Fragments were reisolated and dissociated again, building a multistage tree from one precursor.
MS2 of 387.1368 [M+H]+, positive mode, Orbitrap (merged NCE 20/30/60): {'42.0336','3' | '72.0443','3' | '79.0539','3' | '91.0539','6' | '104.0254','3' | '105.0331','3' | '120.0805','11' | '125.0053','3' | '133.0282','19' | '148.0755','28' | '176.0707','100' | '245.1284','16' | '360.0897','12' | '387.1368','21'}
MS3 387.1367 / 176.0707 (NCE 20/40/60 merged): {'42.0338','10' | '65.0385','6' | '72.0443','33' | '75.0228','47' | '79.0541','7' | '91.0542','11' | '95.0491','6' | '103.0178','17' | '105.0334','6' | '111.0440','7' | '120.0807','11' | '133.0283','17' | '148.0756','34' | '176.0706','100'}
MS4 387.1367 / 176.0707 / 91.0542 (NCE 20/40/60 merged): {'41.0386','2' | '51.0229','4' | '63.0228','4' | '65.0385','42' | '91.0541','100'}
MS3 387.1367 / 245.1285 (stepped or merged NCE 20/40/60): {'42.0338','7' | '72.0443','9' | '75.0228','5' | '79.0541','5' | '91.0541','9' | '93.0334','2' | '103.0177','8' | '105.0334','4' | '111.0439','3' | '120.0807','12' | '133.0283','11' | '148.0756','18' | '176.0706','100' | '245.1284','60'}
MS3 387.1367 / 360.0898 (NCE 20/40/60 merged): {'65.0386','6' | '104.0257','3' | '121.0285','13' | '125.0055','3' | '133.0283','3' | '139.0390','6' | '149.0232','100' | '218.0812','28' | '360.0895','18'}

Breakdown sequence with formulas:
C20H23N2O4S+, minus C10H13NO2S gives C10H10NO2+, minus C3H3NO2 gives C7H7+
C20H23N2O4S+, minus C6H6O2S gives C14H17N2O2+
Formula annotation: C20H22N2O4S
Any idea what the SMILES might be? CN(C)C(=O)c1cccc(C(=O)NC2CC(S(=O)(=O)c3ccccc3)C2)c1
